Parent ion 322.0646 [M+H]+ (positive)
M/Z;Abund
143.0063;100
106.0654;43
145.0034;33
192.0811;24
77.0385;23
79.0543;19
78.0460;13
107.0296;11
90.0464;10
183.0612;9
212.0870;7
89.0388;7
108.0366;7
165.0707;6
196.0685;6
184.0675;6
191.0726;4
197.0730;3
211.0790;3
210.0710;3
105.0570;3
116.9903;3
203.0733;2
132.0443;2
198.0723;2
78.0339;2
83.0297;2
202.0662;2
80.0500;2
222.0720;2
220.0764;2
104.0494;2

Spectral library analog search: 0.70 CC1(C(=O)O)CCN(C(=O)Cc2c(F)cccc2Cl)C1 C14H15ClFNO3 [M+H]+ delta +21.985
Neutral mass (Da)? 321.0568
Which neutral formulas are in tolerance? C16H13ClFNO3 (+1.6 ppm), C11H14Cl2FN5O (+4.3 ppm), C11H13ClF5NO2 (+5.7 ppm), C11H13F2N3O4S (-6.7 ppm), C8H18F2N3O2PS2 (+8.4 ppm); 77 CHNOPSFCl formulas within 10 ppm
Composition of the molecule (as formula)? C16H13ClFNO3
Main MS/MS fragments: 143.0063 C7H5ClF+; 106.0654 C7H8N+; 77.0385 C6H5+
Diagnostic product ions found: 77.0385 = phenyl
Report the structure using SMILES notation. O=C(O)Cc1cccc(NC(=O)Cc2c(F)cccc2Cl)c1
What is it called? 2-{3-[2-(2-chloro-6-fluorophenyl)acetamido]phenyl}acetic acid
Instrument: Bruker timsTOF Pro 2
Collision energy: 60 eV
CCS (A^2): 168.6
